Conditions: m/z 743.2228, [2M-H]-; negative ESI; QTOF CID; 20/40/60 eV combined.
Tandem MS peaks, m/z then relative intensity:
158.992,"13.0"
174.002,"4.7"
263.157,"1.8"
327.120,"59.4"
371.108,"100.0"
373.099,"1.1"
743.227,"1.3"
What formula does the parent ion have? C32H41F2N4O10S2-. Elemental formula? C16H21FN2O5S. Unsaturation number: 7. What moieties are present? carboxylic acid; amide; sulfonamide; benzene ring; piperidine; aryl fluoride. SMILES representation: CC(C)C(=O)NC1CCCN(S(=O)(=O)c2cc(F)cc(C(=O)O)c2)C1.
